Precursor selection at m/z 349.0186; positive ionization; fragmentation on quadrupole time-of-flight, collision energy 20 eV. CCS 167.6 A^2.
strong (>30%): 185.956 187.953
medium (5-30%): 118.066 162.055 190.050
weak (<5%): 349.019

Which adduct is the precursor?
[M+H]+
Formula:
C15H13BrN2O3
Elucidated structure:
Cn1cc(Br)cc1C(=O)N1CC(C(=O)O)c2ccccc21
